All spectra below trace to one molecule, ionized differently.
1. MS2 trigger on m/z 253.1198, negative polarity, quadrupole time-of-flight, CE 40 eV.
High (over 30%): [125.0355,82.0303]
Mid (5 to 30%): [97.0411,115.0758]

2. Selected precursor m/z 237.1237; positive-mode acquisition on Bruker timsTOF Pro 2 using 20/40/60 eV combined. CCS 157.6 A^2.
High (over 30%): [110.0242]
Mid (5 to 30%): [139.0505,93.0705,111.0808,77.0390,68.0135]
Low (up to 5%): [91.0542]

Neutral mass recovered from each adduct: 254.1271 from 253.1198 as [M-H]-; 254.1270 from 237.1237 as [M+H-H2O]+.
formula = C12H18N2O4
fragments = from the [M+H-H2O]+ precursor, 139.0505 C6H7N2O2+; 111.0808 C7H11O+; 110.0242 C5H4NO2+; 93.0705 C7H9+; 77.0390 C6H5+
smiles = Cc1ocnc1C(=O)NCC(CC(C)C)C(=O)O
